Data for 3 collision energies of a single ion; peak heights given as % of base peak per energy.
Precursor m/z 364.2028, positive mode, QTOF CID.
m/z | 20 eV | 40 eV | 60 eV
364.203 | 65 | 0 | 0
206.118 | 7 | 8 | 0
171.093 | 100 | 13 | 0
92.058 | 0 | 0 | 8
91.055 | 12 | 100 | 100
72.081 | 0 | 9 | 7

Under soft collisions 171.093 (C11H11N2+) leads; under hard collisions 91.055 (C7H7+) leads.
So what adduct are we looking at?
[M+H]+
Label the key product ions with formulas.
171.093 C11H11N2+; 91.055 C7H7+
Formula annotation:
C22H25N3O2
What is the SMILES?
CCN(Cc1nccn1Cc1ccccc1)CC1COc2ccccc2O1
